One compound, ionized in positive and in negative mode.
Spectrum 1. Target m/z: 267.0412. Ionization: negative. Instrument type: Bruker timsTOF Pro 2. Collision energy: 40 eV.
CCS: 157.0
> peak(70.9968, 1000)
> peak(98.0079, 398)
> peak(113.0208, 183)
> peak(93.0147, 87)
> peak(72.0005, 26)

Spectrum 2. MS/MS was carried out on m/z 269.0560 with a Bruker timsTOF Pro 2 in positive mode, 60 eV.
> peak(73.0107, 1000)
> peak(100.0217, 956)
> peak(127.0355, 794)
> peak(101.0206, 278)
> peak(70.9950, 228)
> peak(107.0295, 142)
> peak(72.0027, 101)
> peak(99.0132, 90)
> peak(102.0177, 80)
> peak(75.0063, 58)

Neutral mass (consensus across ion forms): 268.0485 from 267.0412 as [M-H]-; 268.0487 from 269.0560 as [M+H]+
- Give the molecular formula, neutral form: C12H10F2N2OS
- Annotated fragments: from the [M-H]- precursor, 113.0208 C6H3F2-, 93.0147 C6H2F-
- SMILES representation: Cc1ncsc1C(=O)NCc1cc(F)cc(F)c1
